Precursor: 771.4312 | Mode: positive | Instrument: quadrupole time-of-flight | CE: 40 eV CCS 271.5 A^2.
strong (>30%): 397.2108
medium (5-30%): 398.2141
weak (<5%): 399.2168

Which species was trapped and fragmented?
[2M+Na]+
What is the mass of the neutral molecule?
374.2206
Deduce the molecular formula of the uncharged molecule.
C21H30N2O4
